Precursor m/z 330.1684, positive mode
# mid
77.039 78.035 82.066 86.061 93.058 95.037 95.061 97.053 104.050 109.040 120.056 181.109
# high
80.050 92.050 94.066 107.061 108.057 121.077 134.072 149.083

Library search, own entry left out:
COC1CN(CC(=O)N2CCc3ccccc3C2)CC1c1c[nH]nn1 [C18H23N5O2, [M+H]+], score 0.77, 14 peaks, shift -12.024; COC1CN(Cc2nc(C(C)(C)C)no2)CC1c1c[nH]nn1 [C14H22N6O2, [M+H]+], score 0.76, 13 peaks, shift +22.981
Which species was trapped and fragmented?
[M+H]+
Mass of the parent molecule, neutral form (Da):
329.1600
Formula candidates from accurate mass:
C12H28FN3O2S2 (+1.3 ppm), C13H24N5O3P (-1.7 ppm), C15H19N7O2 (+3.3 ppm); 38 CHNOPSFCl formulas within 10 ppm
Top-ranked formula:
C15H19N7O2
What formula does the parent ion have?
C15H20N7O2+
Structural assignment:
COC1CN(Cc2cc(-c3cnn(C)c3)no2)CC1c1c[nH]nn1
Instrument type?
Bruker timsTOF Pro 2
Which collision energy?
60 eV
